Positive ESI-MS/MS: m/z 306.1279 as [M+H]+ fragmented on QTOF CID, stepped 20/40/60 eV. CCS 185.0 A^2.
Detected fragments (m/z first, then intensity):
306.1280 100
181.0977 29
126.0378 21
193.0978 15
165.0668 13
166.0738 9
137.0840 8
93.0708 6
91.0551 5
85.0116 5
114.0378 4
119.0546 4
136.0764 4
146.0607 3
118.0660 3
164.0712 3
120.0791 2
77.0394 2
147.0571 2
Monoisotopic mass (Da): 305.1198
Fragment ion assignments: 193.0978 C10H13N2O2+; 181.0977 C9H13N2O2+; 166.0738 C8H10N2O2+; 165.0668 C8H9N2O2+; 137.0840 C8H11NO+; 136.0764 C8H10NO+; 126.0378 C6H8NS+; 114.0378 C5H8NS+
Peak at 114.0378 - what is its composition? C5H8NS+
Give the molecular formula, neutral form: C15H19N3O2S
Candidate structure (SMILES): Cc1nc(C)c(CNC(=O)c2cc(O)nc(C(C)C)c2)s1
